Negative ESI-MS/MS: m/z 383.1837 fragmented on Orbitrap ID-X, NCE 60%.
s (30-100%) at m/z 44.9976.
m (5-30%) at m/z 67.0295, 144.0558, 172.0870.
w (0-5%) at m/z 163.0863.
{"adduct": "[M+HCOO]-", "neutral_mass": "338.1855", "formula": "C18H22N6O", "groups": "amide; pyridine; imidazole; pyrazole", "smiles": "N(Cc1ccc(-n2ccnc2)nc1)C(=O)CCc1c(C)nn(C)c1C"}
